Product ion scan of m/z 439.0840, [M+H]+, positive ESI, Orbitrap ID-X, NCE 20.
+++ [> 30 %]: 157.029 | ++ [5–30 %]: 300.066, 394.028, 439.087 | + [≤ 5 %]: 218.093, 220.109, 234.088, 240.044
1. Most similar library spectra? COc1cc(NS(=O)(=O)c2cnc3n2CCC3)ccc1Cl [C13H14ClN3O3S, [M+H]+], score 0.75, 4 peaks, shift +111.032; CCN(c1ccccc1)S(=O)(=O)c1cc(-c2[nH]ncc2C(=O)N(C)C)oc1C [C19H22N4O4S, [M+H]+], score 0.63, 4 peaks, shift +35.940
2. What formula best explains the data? C18H19ClN4O5S
3. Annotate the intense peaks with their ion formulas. 394.028 C16H13ClN3O5S+; 220.109 C11H14N3O2+; 218.093 C11H12N3O2+
4. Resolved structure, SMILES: COc1ccc(Cl)cc1NS(=O)(=O)c1cc(-c2[nH]ncc2C(=O)N(C)C)oc1C
5. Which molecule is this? 5-{4-[(5-CHLORO-2-METHOXYPHENYL)SULFAMOYL]-5-METHYLFURAN-2-YL}-N,N-DIMETHYL-1H-PYRAZOLE-4-CARBOXAMIDE
